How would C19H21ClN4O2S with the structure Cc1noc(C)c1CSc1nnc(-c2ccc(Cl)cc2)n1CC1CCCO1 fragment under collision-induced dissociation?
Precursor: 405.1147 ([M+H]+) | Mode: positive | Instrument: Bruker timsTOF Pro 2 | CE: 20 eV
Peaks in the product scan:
> 30 %: 296.063	405.116 | 5–30 %: 110.061	308.062
Ion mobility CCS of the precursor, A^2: 195.6
